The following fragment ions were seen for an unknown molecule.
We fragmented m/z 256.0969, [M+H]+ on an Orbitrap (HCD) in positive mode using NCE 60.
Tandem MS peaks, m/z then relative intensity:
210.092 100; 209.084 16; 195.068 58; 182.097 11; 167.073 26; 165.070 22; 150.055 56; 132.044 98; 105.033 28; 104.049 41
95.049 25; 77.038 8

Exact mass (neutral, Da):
255.0895
PRECURSOR_FORMULA:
C15H14NO3+
Ion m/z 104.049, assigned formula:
C7H6N+
Which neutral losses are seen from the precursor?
CH2O2 (formic acid (or H2O + CO)) to 210.092
Candidate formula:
C15H13NO3
Into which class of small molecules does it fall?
Benzophenones
Does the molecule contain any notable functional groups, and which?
carboxylic acid, ketone, aniline nitrogen, benzene ring
Structure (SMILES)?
c1cccc(C(=O)c2cccc(CC(=O)O)c2N)c1
What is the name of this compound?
Amfenac
